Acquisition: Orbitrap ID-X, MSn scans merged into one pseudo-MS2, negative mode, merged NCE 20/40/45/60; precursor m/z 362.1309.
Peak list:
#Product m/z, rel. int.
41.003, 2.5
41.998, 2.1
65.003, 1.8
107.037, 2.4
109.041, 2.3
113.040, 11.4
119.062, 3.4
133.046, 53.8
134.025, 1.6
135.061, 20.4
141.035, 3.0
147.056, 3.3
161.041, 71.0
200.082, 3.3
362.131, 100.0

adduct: [M-H]-
formula: C21H18FN3O2
rdbe: 14
smiles: Cc1ccnc(Oc2ccc(NC(=O)C3CC3c3ccc(F)cc3)cc2)n1
